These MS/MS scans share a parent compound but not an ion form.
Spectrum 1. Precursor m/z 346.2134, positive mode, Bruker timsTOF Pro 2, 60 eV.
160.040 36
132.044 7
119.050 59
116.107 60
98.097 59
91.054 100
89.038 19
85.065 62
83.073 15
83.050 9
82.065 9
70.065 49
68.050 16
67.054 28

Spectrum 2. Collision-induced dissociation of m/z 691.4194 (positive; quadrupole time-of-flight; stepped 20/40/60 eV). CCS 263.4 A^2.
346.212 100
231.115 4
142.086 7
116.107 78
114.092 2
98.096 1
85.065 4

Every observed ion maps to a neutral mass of 345.2061 from 346.2134 as [M+H]+; 345.2061 from 691.4194 as [2M+H]+.
1. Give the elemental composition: C19H27N3O3
2. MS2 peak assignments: from the [M+H]+ precursor, 119.050 C8H7O+; 116.107 C6H14NO+; 98.097 C6H12N+; 91.054 C7H7+; 85.065 C5H9O+
3. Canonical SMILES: CN(CC1CCCO1)C(=O)NCc1cccc(C(=O)N2CCCC2)c1
